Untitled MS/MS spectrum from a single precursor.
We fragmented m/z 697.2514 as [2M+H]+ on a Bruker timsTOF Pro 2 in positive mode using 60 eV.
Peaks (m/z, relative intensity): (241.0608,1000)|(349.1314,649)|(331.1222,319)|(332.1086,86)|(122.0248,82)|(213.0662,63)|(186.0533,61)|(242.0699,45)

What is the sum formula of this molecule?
C19H16N4O3
Exam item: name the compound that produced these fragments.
6-hydroxy-N-(3-{[(pyridin-2-yl)methyl]carbamoyl}phenyl)pyridine-3-carboxamide
Give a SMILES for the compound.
N(C(=O)c1ccc(O)nc1)c1cccc(C(=O)NCc2ccccn2)c1
